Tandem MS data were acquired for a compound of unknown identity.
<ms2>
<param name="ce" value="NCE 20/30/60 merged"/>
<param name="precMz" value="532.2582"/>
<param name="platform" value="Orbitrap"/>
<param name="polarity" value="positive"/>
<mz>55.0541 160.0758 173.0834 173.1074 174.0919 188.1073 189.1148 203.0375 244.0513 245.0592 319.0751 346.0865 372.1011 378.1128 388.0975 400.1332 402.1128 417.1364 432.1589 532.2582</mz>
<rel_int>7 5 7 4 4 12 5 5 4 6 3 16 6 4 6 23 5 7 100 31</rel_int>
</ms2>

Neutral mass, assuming [M+H]+: 532.2582 - 1.0073 = 531.2509 Da.
Exam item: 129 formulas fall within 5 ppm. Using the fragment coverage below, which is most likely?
C27H30FN9O2 +0.5 ppm, 86%
C24H39F2N5O2S2 -0.8 ppm, 82%
C29H34ClN7O -0.8 ppm, 100%
C26H37N5O5S -1.2 ppm, 82%
C27H38FN5OS2 +1.4 ppm, 85%
Selected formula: C29H34ClN7O (error -0.8 ppm, RDBE 16).
Product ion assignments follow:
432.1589 C24H23ClN5O+, loss of C5H12N2
417.1364 C23H20ClN5O+, loss of C6H15N2
400.1332 C23H19ClN5+, loss of C6H16N2O
372.1011 C21H15ClN5+, loss of C8H20N2O
346.0865 C19H13ClN5+, loss of C10H22N2O
188.1073 C12H14NO+, loss of C17H21ClN6
55.0541 C4H7+, loss of C25H28ClN7O
Q: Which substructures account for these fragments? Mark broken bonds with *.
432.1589 *C1CCN(c2ccc(Nc3ncc(Cl)c(-c4c[nH]c5ccccc45)n3)c(OC)c2)CC1
417.1364 *Oc1cc(N2CCC(*)CC2)ccc1Nc1ncc(Cl)c(-c2c[nH]c3ccccc23)n1
400.1332 *c1cc(N2CCC(*)CC2)ccc1Nc1ncc(Cl)c(-c2c[nH]c3ccccc23)n1
188.1073 *c1ccc(N2CCC(*)CC2)cc1OC
To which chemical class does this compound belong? Piperidines / Phenylpiperidines
Assigned: HG-14-10-04 / C29H34ClN7O / COc1cc(N2CCC(N3CCN(C)CC3)CC2)ccc1Nc1ncc(Cl)c(-c2c[nH]c3ccccc23)n1
